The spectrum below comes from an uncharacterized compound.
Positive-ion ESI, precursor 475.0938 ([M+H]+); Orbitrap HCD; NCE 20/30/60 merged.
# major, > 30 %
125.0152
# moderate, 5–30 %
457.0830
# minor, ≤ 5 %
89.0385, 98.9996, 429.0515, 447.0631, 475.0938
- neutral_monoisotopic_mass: 474.0862
- Precursor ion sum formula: C22H21Cl2N4O4+
- Fragment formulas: 457.0830 C22H19Cl2N4O3+; 125.0152 C7H6Cl+
- Which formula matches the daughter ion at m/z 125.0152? C7H6Cl+
- What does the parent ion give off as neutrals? H2O (water) to 457.0830
- Which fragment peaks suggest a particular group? 125.0152 = chlorobenzyl
- Anyone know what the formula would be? C22H20Cl2N4O4
- Rings/DBs: 14
- Predicted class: Purines and purine derivatives
- Functional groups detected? alcohol, benzene ring, imidazole, pyrimidine, aryl chloride
- Give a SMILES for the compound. Cn1c(=O)n(CCCO)c(=O)c2c1nc(Oc1cccc(Cl)c1)n2Cc1ccc(Cl)cc1
